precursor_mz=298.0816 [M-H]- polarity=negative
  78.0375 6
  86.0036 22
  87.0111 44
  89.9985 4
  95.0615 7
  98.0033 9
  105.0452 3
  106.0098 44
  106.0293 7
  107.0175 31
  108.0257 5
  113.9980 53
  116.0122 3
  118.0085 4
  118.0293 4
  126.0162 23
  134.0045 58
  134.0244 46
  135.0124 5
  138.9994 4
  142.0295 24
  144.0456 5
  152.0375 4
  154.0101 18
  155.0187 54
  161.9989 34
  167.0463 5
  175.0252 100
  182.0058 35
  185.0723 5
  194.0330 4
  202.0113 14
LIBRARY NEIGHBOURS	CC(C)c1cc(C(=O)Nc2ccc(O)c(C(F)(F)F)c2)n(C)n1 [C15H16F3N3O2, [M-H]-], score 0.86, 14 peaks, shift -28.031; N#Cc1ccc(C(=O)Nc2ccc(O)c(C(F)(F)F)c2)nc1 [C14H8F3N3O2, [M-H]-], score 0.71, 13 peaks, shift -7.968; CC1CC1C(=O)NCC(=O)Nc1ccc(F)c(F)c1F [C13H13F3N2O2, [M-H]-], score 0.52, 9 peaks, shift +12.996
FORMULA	C13H12F3N3O2
PRECURSOR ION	C13H11F3N3O2-
FRAGMENTS	134.0244 C7H4NO2-; 134.0045 C7HFNO-; 87.0111 C6HN-
GROUPS	amide; phenol; benzene ring; pyrazole; trifluoromethyl
SMILES	Cc1cc(C(=O)Nc2ccc(O)c(C(F)(F)F)c2)n(C)n1
INSTRUMENT	Bruker timsTOF Pro 2
COLLISION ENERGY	60 eV
CCS	164.3
